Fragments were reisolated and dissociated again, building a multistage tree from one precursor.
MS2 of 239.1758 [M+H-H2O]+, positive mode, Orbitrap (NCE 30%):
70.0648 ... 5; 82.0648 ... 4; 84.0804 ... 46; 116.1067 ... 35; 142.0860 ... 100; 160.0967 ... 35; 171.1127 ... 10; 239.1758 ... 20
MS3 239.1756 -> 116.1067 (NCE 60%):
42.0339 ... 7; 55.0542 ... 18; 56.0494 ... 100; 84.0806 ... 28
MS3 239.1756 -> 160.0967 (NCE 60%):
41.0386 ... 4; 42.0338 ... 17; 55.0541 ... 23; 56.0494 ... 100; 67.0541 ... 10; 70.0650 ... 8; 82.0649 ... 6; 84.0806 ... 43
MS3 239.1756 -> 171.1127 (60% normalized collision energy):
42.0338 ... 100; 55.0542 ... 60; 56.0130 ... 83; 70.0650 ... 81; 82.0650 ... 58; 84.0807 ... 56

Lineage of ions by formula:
C13H23N2O2+ -(C7H9NO)-> C6H14NO+
C13H23N2O2+ -(C5H8)-> C8H15N2O2+
- Molecular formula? C13H24N2O3
- Compound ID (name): N-[2-(1-hydroxycyclobutyl)ethyl]-3-methoxypiperidine-1-carboxamide
- Canonical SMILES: COC1CCCN(C(=O)NCCC2(O)CCC2)C1
